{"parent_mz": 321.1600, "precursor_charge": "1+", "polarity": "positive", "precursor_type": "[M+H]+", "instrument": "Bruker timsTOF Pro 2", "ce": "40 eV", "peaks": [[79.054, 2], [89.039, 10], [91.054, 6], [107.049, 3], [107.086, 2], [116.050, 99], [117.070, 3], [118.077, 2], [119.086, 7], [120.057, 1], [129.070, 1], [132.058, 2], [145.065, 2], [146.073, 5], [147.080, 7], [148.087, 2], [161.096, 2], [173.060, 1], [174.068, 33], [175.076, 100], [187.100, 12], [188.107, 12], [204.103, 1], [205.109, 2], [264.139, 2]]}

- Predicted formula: C20H20N2O2
- Output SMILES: O=C(c1cc2c(cc1O)CCCC2)N(C)Cc1ccc(C#N)cc1
